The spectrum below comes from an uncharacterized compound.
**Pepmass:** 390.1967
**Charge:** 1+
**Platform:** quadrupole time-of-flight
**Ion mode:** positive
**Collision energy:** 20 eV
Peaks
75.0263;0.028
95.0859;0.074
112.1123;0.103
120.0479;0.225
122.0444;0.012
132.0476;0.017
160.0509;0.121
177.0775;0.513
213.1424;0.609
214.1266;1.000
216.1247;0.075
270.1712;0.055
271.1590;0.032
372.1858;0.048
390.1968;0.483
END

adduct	[M+H]+
formula	C19H27N5O2S
groups	amide, thioether, pyridine, imidazole
smiles	CSC(C)C(=O)NC1(CNC(=O)c2cnc3c(c2)ncn3C)CCCCC1
